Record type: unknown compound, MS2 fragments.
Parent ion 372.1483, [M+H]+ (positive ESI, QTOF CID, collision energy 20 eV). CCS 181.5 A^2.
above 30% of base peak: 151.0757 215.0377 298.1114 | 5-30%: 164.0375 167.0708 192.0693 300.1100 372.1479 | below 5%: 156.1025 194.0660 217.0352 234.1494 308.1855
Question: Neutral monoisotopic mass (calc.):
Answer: 371.1403
Question: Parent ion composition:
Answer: C17H26NO6S+
Question: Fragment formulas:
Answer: 298.1114 C14H20NO4S+, 215.0377 C9H11O4S+, 151.0757 C9H11O2+
Question: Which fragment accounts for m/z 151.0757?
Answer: C9H11O2+
Question: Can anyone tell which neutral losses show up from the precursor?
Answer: C3H6O2 (C3H6O2 (methyl acetate or propionic acid)) to 298.1114
Question: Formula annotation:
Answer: C17H25NO6S
Question: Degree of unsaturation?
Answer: 6
Question: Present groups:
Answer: ester; methoxy; sulfonamide; benzene ring; piperidine
Question: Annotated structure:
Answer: CCOC(=O)C1CCCCN1S(=O)(=O)c1cc(OC)c(OC)cc1C
